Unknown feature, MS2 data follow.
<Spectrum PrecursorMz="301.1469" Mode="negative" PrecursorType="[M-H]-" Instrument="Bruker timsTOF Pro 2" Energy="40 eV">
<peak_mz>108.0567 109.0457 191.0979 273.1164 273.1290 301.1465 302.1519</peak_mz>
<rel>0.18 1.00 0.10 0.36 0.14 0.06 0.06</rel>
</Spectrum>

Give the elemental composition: C16H19FN4O. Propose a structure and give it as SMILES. Cc1cc(F)ccc1C(=O)NCc1nnc(C2CCC2)n1C.
